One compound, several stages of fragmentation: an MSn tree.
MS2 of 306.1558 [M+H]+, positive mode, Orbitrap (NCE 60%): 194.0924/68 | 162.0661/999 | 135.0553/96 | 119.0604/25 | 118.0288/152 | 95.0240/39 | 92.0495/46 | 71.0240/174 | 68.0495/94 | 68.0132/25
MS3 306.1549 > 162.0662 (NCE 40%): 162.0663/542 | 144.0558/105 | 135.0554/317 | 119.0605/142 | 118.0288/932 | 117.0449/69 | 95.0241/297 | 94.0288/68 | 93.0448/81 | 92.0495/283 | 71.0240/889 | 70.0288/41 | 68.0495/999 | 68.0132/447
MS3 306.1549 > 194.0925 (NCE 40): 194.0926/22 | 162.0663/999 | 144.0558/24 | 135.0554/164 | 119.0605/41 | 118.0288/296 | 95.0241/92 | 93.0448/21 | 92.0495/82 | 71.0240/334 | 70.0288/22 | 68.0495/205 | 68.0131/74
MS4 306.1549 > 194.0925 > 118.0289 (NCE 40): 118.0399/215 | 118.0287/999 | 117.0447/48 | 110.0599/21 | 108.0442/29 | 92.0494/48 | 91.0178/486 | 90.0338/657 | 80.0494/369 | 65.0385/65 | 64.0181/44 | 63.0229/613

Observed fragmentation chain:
C14H20N5O3+ -(C6H12N2O2)-> C8H8N3O+
C14H20N5O3+ -(C5H8N2O)-> C9H12N3O2+ -(C2H8N2O)-> C7H4NO+
Question: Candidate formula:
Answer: C14H19N5O3
Question: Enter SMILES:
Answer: CCOc1cc(N2CC(OC)CC2c2nnc(C)o2)ncn1
